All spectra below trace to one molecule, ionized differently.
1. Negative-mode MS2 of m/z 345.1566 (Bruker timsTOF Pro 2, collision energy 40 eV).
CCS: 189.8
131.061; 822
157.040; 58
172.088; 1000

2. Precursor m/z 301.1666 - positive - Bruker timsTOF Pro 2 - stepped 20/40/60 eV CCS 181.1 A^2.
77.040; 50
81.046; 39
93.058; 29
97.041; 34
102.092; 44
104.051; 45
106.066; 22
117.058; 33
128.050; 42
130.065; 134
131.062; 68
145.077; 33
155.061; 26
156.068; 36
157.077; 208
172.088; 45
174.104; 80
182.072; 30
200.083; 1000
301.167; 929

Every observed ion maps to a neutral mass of 300.1584 from 345.1566 as [M+HCOO]-, 300.1593 from 301.1666 as [M+H]+.
{"formula": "C16H20N4O2", "fragments": "from the [M+HCOO]- precursor, 172.088 C10H10N3-", "smiles": "Cc1nn(-c2ccccc2)cc1NC(=O)NC1CCCOC1"}
